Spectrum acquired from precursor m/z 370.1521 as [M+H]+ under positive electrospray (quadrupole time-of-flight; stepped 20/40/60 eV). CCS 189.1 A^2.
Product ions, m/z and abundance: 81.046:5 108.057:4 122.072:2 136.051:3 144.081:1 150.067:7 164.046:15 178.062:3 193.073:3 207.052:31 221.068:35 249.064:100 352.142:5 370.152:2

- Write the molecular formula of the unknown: C18H19N5O4
- Substructures: amide, phenol, benzene ring, pyrimidine
- Identify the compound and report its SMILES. Cc1cccc(C)c1NC(=O)CCc1nc2c(=O)[nH]c(=O)n(C)c2nc1O
